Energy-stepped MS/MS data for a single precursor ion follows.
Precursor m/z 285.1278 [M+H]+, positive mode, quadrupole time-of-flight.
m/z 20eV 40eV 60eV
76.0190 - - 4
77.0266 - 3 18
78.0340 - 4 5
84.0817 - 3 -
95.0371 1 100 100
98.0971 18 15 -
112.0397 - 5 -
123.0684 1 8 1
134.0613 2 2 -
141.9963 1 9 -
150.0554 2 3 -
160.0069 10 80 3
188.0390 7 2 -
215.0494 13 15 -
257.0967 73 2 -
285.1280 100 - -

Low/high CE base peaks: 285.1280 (C13H21N2O3S+) / 95.0371 (C5H5NO+).
{"formula": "C13H20N2O3S", "smiles": "C(C)Oc1ccc(S(=O)(=O)N(C(C)C)C2CC2)cn1"}
